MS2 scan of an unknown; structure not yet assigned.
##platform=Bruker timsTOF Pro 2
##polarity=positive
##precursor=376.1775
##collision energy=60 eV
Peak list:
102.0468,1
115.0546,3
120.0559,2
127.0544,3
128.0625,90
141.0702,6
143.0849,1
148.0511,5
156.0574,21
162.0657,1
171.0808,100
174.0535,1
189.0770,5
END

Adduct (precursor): [M+H]+
Product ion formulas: 171.0808 C12H11O+, 141.0702 C11H9+, 128.0625 C10H8+
Lost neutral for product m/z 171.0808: C9H11N5O
Molecular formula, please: C21H21N5O2
Unsaturation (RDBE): 14
Structure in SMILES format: COc1ccc2cc(CNC(=O)c3cn(C)nc3-c3cnn(C)c3)ccc2c1
